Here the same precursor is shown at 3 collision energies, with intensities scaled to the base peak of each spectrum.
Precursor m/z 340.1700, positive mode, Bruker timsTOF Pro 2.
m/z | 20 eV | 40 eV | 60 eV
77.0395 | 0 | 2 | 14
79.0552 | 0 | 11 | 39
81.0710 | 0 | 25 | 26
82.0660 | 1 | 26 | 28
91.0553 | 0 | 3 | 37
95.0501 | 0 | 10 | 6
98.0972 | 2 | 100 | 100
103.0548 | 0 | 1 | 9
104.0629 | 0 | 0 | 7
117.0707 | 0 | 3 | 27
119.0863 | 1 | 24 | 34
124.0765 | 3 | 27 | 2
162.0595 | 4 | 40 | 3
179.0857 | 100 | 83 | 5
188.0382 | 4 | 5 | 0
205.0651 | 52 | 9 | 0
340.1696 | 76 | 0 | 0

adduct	[M+H]+
formula	C16H25N3O3S
smiles	Cc1cccc(CCNC(=O)N2CCC(CS(N)(=O)=O)CC2)c1
